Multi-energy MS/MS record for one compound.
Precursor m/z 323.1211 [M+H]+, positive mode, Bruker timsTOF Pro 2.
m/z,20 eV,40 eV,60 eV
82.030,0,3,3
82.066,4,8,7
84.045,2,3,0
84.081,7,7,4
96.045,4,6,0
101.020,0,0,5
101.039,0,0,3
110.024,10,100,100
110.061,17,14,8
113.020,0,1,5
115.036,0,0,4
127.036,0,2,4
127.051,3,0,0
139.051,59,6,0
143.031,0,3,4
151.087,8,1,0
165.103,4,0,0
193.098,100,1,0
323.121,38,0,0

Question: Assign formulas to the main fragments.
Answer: 139.051 C6H7N2O2+
Question: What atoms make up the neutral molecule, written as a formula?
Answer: C16H16F2N2O3
Question: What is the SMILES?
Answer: O(c1ccc(F)cc1F)C1CCN(C(=O)c2cc(C)on2)CC1
